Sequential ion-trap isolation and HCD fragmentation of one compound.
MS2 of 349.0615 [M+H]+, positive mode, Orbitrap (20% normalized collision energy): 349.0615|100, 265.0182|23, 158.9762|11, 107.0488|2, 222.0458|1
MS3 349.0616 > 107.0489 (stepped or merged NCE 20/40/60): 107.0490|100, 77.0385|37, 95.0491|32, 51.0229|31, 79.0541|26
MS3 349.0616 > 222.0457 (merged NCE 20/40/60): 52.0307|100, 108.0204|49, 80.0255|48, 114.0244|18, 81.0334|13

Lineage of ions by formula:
C16H15Cl2N4O+ -(C9H8Cl2N4)-> C7H7O+
1. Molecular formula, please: C16H14Cl2N4O
2. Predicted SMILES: Clc1ccc(COc2cccc(CNc3ncn[nH]3)c2)c(Cl)c1
3. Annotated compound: N-{3-[(2,4-dichlorobenzyl)oxy]benzyl}-1H-1,2,4-triazol-3-amine
